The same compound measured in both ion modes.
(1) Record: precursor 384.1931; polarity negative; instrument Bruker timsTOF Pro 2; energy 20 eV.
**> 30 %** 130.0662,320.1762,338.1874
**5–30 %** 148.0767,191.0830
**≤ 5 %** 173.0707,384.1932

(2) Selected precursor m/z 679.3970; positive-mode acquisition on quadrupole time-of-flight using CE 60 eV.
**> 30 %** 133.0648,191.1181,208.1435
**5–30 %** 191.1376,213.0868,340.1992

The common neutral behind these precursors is 339.1949 from 384.1931 as [M+HCOO]-, 339.1949 from 679.3970 as [2M+H]+.
Candidate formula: C20H25N3O2
Fragment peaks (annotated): from the [2M+H]+ precursor, 208.1435 C11H18N3O+; 191.1181 C11H15N2O+; 133.0648 C9H9O+
Structure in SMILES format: CC(C)C(CNC(=O)NC1c2ccccc2CC1O)c1cccnc1
